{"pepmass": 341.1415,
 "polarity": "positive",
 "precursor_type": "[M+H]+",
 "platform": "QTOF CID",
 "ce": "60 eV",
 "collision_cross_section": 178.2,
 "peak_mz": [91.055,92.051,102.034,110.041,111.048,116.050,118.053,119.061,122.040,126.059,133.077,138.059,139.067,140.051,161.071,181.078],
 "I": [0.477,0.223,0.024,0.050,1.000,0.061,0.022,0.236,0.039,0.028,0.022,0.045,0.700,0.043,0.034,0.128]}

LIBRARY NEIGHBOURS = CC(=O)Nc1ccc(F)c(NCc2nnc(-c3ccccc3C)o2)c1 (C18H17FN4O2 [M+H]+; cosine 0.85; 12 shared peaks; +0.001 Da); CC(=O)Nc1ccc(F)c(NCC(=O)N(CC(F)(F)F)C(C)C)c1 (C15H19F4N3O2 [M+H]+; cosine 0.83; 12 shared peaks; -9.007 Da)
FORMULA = C18H17FN4O2
FRAGMENTS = 181.078 C9H10FN2O+; 139.067 C7H8FN2+; 138.059 C7H7FN2+; 119.061 C7H7N2+; 116.050 C8H6N+; 111.048 C6H6FN+; 110.041 C6H5FN+; 91.055 C7H7+
RDBE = 12
GROUPS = amide, aniline nitrogen, benzene ring, aryl fluoride
SMILES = c1c(NC(C)=O)ccc(F)c1NCc1nnc(Cc2ccccc2)o1
